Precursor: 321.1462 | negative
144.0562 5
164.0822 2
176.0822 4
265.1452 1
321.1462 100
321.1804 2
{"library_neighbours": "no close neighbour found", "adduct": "[M-H]-", "candidate_formulas": "C16H22N2O5 (+1.9 ppm), C17H18N6O (-2.3 ppm), C11H23ClN6O3 (+4.5 ppm); 19 CHNOPSFCl formulas within 5 ppm", "formula": "C17H18N6O", "precursor_ion": "C17H17N6O-", "fragments": "176.0822 C9H10N3O-, 144.0562 C8H6N3-", "smiles": "O=c1[nH]nc(C2C(C3CC3)CCN2c2ncnc3ccccc23)[nH]1", "name": "3-[3-cyclopropyl-1-(quinazolin-4-yl)pyrrolidin-2-yl]-4,5-dihydro-1H-1,2,4-triazol-5-one", "instrument": "Orbitrap ID-X", "collision_energy": "NCE 20"}
